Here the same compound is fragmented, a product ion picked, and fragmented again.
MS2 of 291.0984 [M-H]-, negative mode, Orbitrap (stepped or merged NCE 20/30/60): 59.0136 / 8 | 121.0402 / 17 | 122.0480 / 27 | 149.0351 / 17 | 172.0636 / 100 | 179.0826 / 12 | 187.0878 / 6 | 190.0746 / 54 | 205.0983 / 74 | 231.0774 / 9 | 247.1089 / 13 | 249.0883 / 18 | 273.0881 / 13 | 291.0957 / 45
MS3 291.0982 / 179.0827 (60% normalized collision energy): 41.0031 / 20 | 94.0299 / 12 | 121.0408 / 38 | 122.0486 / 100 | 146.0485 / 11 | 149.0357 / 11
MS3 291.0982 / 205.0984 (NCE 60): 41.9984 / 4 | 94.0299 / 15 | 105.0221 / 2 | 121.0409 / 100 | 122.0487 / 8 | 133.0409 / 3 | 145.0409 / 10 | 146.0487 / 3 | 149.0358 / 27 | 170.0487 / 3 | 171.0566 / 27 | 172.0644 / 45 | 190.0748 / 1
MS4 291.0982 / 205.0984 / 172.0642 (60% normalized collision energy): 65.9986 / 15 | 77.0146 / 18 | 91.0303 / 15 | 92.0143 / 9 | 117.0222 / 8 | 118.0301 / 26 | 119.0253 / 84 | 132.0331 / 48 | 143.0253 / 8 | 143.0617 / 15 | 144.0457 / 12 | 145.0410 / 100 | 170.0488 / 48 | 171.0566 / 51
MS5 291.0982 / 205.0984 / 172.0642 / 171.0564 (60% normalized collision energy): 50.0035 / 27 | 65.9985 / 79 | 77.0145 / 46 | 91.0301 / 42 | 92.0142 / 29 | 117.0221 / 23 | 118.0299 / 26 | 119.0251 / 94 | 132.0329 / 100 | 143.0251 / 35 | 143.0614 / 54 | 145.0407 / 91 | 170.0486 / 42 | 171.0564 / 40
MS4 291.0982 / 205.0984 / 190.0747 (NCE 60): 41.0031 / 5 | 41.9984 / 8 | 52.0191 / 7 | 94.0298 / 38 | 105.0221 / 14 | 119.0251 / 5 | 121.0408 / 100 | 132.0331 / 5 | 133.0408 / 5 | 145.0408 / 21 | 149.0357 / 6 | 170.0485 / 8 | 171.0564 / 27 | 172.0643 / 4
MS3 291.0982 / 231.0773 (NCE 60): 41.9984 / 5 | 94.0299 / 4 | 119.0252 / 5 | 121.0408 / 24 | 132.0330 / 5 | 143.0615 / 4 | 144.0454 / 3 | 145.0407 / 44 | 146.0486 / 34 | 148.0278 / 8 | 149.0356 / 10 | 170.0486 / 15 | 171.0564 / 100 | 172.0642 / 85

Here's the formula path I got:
C14H15N2O5-, minus C5H4O3 gives C9H11N2O2-
C14H15N2O5-, minus C3H2O3 gives C11H13N2O2-, minus CH5O gives C10H8N2O-, minus H gives C10H7N2O-
C14H15N2O5-, minus C3H2O3 gives C11H13N2O2-, minus CH3 gives C10H10N2O2-
C14H15N2O5-, minus C2H4O2 gives C12H11N2O3-
Proposed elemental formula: C14H16N2O5. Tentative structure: COc1ccc(NC(C)=O)c(NC(=O)C2CC2C(=O)O)c1.
